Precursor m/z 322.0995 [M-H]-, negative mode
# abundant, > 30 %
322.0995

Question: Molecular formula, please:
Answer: C18H14FN3O2
Question: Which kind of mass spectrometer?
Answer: Orbitrap ID-X
Question: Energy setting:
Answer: 20% (normalized)
